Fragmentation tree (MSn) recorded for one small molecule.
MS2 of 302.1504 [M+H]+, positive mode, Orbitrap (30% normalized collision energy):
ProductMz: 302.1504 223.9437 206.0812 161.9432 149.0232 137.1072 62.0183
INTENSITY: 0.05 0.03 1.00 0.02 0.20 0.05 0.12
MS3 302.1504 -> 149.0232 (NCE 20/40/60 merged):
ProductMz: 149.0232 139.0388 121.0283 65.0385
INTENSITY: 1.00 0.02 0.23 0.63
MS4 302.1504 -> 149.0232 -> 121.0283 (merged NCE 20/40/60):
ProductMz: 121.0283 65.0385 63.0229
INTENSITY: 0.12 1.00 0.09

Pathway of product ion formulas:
C16H20N3O3+ -(C8H15N3)-> C8H5O3+ -(CO)-> C7H5O2+
Question: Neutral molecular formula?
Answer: C16H19N3O3
Question: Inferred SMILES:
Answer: Cc1cc(C)n(CC(C)NC(=O)c2ccc3c(c2)OCO3)n1
